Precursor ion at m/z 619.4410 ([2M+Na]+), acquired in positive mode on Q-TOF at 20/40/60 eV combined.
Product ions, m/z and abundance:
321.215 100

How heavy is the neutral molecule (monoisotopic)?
298.2256
Empirical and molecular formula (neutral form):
C16H30N2O3
Proper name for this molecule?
2-ethyl-2-methyl-N-[3-(oxan-2-yl)propyl]morpholine-4-carboxamide
What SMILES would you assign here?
CCC1(C)CN(C(=O)NCCCC2CCCCO2)CCO1
